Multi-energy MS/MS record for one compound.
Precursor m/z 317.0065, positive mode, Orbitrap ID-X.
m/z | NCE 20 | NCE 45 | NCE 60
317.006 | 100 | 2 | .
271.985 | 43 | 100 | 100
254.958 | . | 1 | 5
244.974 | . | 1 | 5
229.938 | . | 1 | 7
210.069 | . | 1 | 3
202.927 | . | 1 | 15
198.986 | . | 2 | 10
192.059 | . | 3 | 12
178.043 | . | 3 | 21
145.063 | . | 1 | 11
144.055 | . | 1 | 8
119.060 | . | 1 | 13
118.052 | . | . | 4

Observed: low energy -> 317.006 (C10H14BrN4OS+) base peak; high energy -> 271.985 (C9H11BrN3S+) base peak.
1. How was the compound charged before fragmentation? [M+H]+
2. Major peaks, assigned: 271.985 C9H11BrN3S+, 202.927 C5H4BrN2S+, 192.059 C9H10N3S+, 178.043 C8H8N3S+
3. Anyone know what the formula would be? C10H13BrN4OS
4. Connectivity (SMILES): CSc1ncc(Br)c(N2CCCC2C(N)=O)n1
